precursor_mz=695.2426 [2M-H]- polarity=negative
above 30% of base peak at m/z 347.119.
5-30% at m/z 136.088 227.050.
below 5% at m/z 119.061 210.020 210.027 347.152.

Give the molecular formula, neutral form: C16H20N4O3S. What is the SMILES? c1cc(CNC(=O)NC2CCCc3cn[nH]c32)ccc1S(C)(=O)=O. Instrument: Bruker timsTOF Pro 2. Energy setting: 40 eV. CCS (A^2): 242.8.
